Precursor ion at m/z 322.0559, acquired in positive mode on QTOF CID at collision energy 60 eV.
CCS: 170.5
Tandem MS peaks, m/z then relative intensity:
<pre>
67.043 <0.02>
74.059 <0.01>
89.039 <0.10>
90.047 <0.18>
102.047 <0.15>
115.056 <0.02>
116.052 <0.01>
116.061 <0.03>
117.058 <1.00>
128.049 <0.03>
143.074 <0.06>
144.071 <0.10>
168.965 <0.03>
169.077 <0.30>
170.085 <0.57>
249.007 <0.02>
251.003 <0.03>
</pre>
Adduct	[M+H]+
Precursor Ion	C14H17BrN3O+
Formula	C14H16BrN3O
Rdbe	8
Smiles	c1cc(-c2c[nH]c(C(C)NC(=O)CC)n2)ccc1Br
